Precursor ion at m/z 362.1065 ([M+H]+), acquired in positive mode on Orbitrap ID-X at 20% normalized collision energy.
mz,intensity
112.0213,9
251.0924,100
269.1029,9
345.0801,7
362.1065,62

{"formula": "C19H15N5OS", "smiles": "c1(-n2nc(C)c3cc4c(nc32)NC(c2cccs2)NC4=O)ccccc1"}
